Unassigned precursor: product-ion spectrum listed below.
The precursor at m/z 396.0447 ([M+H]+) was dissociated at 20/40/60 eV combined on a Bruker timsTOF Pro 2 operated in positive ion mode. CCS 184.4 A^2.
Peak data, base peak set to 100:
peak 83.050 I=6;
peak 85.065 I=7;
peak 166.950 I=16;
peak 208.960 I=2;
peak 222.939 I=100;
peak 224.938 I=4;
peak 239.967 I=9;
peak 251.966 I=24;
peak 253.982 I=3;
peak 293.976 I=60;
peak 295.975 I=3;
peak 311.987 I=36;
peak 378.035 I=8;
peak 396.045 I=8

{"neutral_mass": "395.0368", "precursor_ion": "C17H19BrNO5+", "formula": "C17H18BrNO5", "rdbe": "9", "groups": "carboxylic acid; amide; benzene ring; furan; aryl bromide", "smiles": "O=C(O)CCN(C(=O)c1cc2cc(Br)ccc2o1)C1CCOCC1"}
